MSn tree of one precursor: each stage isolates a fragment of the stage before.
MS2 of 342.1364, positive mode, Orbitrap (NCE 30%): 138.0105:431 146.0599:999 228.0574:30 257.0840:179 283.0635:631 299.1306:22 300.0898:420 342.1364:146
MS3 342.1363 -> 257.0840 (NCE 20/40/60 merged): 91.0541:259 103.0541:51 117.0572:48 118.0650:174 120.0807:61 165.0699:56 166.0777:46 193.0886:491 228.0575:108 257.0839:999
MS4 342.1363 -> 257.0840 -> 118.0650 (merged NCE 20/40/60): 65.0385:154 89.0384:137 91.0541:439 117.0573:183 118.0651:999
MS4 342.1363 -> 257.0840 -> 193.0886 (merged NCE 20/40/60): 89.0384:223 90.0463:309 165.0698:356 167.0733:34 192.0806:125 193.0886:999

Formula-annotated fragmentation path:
C19H21ClN3O+ -(C4H7NO)-> C15H14ClN2+ -(C7H6ClN)-> C8H8N+
C19H21ClN3O+ -(C4H7NO)-> C15H14ClN2+ -(CH3ClN)-> C14H11N+
Q: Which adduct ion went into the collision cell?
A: [M+H]+
Q: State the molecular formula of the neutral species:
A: C19H20ClN3O
Q: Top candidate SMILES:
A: CC(C)NC(=O)N1CC(c2ccccc2)C(c2ccc(Cl)cc2)=N1
Q: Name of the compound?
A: 3-(4-chlorophenyl)-N-isopropyl-4-phenyl-4,5-dihydro-1H-pyrazole-1-carboxamide
